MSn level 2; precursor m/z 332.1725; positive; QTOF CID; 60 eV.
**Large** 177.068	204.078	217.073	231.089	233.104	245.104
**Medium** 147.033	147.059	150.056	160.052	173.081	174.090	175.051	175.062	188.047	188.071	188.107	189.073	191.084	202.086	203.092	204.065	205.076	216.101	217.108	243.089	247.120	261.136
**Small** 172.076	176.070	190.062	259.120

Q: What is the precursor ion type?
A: [M+H]+
Q: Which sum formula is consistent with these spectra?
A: C16H21N5O3
Q: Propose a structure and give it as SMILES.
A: COc1cc2nc(N3CC(=O)N(C)CC3C)nc(N)c2cc1OC
Q: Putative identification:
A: 4-(4-amino-6,7-dimethoxyquinazolin-2-yl)-1,5-dimethylpiperazin-2-one
